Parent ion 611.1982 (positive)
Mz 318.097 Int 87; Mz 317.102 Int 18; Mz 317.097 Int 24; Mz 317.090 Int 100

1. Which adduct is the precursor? [2M+Na]+
2. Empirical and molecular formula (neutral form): C14H18N2O3S
3. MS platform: Bruker timsTOF Pro 2
4. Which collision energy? 60 eV
5. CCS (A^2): 221.8
